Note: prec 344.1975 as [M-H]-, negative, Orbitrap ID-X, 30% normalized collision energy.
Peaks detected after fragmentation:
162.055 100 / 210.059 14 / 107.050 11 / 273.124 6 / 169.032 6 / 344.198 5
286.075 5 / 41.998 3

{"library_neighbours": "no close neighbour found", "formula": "C19H27N3O3", "neutral_losses": "C4H9N (pyrrolidine) to 273.124", "rdbe": "8", "smiles": "O=C(NCCc1cccc(O)c1)N1CCC(C(=O)N2CCCC2)CC1"}
